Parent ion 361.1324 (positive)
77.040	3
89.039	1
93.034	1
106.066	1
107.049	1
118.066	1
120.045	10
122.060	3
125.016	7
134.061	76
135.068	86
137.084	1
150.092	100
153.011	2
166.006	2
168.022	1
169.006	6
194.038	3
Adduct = [M+H]+
Candidate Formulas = C19H21ClN2O3 (+2.9 ppm), C10H20N10OS2 (-3.3 ppm), C24H21ClO (-8.2 ppm); 100 CHNOPSFCl formulas within 10 ppm
Formula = C19H21ClN2O3
Precursor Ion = C19H22ClN2O3+
Fragments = 194.038 C10H9ClNO+; 169.006 C8H6ClO2+; 150.092 C9H12NO+; 134.061 C8H8NO+; 125.016 C7H6Cl+; 120.045 C7H6NO+
Smiles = COc1ccccc1N1CCN(Cc2c(Cl)cccc2C(=O)O)CC1
Name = 3-chloro-2-{[4-(2-methoxyphenyl)piperazin-1-yl]methyl}benzoic acid
Instrument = Bruker timsTOF Pro 2
Collision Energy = 60 eV
Ccs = 182.3
